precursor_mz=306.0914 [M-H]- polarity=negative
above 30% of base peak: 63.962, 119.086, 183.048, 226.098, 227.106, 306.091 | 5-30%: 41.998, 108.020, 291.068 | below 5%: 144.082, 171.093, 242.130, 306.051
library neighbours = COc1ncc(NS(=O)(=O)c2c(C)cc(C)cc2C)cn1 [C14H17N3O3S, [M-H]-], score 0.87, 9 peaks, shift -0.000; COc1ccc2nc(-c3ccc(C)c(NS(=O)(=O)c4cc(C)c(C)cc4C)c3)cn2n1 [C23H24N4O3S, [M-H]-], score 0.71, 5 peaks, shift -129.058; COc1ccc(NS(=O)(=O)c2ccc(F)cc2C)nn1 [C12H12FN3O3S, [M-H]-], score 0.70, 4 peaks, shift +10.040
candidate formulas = C13H19ClFNO4 (0.0 ppm), C14H17N3O3S (-1.3 ppm), C9H18ClN7OS (+1.5 ppm), C8H20Cl2FN5O2 (+2.8 ppm), C10H20ClF2NO5 (-3.7 ppm); 26 CHNOPSFCl formulas within 5 ppm
formula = C14H17N3O3S
rdbe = 8
smiles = O=S(=O)(NCc1ccc(-c2ccco2)nc1)N1CCCC1
instrument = Orbitrap ID-X, MSn scans merged into one pseudo-MS2
collision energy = NCE 20/40/45/60 merged
